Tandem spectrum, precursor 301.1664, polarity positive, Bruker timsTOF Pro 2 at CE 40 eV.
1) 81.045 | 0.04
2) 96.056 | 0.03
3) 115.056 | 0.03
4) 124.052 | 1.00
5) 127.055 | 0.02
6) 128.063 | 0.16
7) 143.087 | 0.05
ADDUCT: [M+H]+
NEUTRAL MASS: 300.1586
CANDIDATE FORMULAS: C10H26Cl2N6 (-1.6 ppm), C16H20N4O2 (+1.7 ppm), C13H26F2O3S (+6.8 ppm); 26 CHNOPSFCl formulas within 10 ppm
FORMULA: C16H20N4O2
SMILES: Cn1cc(NC(=O)NCC2CCOC2c2ccccc2)cn1
